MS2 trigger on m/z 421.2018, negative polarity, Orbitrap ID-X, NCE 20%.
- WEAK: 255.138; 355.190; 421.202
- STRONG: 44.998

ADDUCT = [M+HCOO]-
FORMULA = C22H29FO4
PRECURSOR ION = C23H30FO6-
NAME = fluorometholone
SMILES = CC(=O)C1(O)CCC2C3CC(C)C4=CC(=O)C=CC4(C)C3(F)C(O)CC21C
